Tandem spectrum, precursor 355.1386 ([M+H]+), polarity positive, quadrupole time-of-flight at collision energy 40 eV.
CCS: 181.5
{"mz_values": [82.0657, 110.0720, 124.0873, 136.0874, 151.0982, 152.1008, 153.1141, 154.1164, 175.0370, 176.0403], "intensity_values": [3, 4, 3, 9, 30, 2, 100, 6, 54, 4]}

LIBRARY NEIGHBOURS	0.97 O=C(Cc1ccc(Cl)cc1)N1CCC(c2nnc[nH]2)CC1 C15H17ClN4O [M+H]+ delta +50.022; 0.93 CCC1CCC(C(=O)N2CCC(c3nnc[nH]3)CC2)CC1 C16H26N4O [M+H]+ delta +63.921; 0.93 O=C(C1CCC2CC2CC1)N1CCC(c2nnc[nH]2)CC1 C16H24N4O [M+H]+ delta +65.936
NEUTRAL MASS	354.1304
FORMULA	C16H17F3N4O2
FRAGMENTS	175.0370 C8H6F3O+, 151.0982 C7H11N4+, 136.0874 C7H10N3+
RDBE	9
SMILES	O=C(Cc1ccc(OC(F)(F)F)cc1)N1CCC(c2nnc[nH]2)CC1
NAME	1-[4-(4H-1,2,4-triazol-3-yl)piperidin-1-yl]-2-[4-(trifluoromethoxy)phenyl]ethan-1-one
